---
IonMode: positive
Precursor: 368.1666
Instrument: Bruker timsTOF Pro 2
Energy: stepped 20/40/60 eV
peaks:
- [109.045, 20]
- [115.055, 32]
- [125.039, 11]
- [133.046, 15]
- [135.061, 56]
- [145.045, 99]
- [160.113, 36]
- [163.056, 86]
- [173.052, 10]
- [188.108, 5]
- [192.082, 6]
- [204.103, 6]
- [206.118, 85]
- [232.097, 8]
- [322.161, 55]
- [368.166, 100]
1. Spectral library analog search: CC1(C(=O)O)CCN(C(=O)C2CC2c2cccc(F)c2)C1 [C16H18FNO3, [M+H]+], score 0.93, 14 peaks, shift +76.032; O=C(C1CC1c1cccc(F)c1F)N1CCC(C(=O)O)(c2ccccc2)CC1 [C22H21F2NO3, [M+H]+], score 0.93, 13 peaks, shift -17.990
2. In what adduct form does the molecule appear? [M+H]+
3. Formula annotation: C22H22FNO3
4. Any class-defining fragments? 109.045 = fluorobenzyl
5. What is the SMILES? O=C(C1CC1c1ccc(F)cc1)N1CCC(C(=O)O)(c2ccccc2)CC1
6. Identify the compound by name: 1-[2-(4-fluorophenyl)cyclopropanecarbonyl]-4-phenylpiperidine-4-carboxylic acid
